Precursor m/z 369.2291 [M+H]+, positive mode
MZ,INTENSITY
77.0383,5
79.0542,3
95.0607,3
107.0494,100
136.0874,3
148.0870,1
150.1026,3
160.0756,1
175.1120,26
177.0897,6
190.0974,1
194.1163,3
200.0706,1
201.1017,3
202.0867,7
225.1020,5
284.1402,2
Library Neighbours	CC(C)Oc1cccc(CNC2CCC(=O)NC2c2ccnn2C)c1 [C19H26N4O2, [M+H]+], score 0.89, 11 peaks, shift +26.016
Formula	C21H28N4O2
Smiles	Cn1cc(C2NC(=O)CCC2NCc2cccc(OC3CCCC3)c2)cn1
Instrument	Bruker timsTOF Pro 2
Collision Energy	40 eV
Ccs	198.2
